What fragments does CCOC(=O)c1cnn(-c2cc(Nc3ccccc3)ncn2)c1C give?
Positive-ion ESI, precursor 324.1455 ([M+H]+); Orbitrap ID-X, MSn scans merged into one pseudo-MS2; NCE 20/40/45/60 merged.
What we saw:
>30%	143.060 296.114 324.145
5-30%	51.023 77.038 93.057 95.049 116.049 127.050 252.124
<5%	66.034 78.046 83.060 105.045 138.055 170.071 171.079 187.098 237.077
